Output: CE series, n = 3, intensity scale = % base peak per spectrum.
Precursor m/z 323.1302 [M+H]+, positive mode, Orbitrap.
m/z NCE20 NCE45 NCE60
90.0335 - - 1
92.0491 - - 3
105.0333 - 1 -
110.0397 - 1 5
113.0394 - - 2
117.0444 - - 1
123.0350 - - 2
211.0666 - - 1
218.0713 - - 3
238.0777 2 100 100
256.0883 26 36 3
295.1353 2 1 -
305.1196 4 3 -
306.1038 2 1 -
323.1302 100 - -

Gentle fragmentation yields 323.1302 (C18H16FN4O+) as the main ion, while stronger fragmentation makes 238.0777 (C14H9FN3+) the main ion.
Q: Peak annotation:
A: 238.0777 C14H9FN3+
Q: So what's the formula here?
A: C18H15FN4O
Q: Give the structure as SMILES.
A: O=C(NC1CC1)c1nc(Nc2ccc(F)cc2)c2ccccc2n1
